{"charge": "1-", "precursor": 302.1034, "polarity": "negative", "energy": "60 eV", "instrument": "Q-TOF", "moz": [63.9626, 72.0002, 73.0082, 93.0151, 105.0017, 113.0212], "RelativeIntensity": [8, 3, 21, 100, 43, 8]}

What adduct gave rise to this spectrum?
[M-H]-
Parent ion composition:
C14H18F2NO2S-
Based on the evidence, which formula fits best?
C14H19F2NO2S
Count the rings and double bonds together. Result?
5
Structural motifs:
sulfonamide; benzene ring; aryl fluoride
Structure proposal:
CC(C)(C)C(NS(=O)(=O)C1CC1)c1ccc(F)cc1F
